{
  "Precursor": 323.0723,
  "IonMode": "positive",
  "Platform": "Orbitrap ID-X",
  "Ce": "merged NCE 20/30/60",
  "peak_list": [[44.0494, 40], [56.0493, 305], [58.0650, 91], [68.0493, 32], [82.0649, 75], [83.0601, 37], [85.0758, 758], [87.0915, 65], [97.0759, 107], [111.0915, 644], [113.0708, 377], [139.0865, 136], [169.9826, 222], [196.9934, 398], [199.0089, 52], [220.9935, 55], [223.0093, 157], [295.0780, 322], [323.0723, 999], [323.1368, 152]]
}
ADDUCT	[M+H]+
NEUTRAL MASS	322.0655
PRECURSOR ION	C14H16ClN4OS+
FRAGMENTS	196.9934 C8H6ClN2S+; 111.0915 C6H11N2+; 85.0758 C4H9N2+
FORMULA	C14H15ClN4OS
RDBE	9
GROUPS	lactam, tertiary amine, benzene ring, piperazine, thiazole, aryl chloride
SMILES	O=C1CN(C2CN(c3nc4c(Cl)cccc4s3)C2)CCN1
